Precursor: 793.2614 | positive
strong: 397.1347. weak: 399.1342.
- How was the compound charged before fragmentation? [2M+H]+
- Neutral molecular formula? C17H21FN4O4S
- MS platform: Bruker timsTOF Pro 2
- Which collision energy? 40 eV
- CCS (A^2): 255.6
